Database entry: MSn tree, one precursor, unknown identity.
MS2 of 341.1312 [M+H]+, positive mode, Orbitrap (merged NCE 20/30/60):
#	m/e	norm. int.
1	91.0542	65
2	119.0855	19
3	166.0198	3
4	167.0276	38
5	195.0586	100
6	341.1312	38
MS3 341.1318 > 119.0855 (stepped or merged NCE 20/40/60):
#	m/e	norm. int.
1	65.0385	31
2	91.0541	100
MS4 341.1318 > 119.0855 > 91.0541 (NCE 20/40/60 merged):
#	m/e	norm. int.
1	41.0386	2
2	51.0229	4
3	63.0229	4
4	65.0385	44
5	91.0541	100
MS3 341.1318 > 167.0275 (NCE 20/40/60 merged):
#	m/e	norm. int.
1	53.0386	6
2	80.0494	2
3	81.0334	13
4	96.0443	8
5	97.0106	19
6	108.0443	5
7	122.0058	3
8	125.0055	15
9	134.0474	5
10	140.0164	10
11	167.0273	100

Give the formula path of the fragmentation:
C19H21N2O2S+ -(C10H10N2O2S)-> C9H11+ -(C2H4)-> C7H7+
C19H21N2O2S+ -(C12H14O)-> C7H7N2OS+
Deduce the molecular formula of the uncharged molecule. C19H20N2O2S. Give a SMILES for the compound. CCOc1ccc2nc(NC(=O)C(CC)c3ccccc3)sc2c1.
